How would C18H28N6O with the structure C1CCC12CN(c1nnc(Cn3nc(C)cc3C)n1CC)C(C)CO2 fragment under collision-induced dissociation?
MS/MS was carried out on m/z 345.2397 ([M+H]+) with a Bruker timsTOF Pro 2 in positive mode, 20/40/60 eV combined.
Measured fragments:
97.077(7) <C5H9N2+>,109.077(10) <C6H9N2+>,135.067(4) <C6H7N4+>,163.098(5) <C8H11N4+>,193.109(9) <C9H13N4O+>,221.141(9) <C11H17N4O+>,249.172(13) <C13H21N4O+>,345.241(100) <C18H29N6O+>
Ion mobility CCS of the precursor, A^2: 184.6
